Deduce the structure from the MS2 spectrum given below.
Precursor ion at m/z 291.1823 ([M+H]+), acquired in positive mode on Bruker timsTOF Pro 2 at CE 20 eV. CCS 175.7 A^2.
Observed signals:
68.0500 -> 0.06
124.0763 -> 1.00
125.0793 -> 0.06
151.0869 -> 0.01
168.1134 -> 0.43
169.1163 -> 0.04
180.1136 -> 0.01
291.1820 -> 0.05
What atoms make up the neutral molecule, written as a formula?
C15H22N4O2
Molecular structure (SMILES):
CCc1onc(C)c1CNc1nnc(CC2CCCC2)o1
